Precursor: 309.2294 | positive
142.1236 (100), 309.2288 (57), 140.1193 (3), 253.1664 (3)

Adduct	[M+H]+
Candidate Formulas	C14H33N2O3P (-2.5 ppm), C16H28N4O2 (+2.9 ppm), C15H33ClN2O2 (-3.0 ppm), C13H32N4O2S (-8.0 ppm), C11H26F2N8 (-8.8 ppm); 10 CHNOPSFCl formulas within 10 ppm
Formula	C16H28N4O2
Precursor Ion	C16H29N4O2+
Fragments	253.1664 C12H21N4O2+; 142.1236 C8H16NO+; 140.1193 C7H14N3+
Smiles	CCC1CN(C(C)C(=O)Nc2ccnn2C(C)CC)CCO1
Instrument	Bruker timsTOF Pro 2
Collision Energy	20 eV
Ccs	177.3
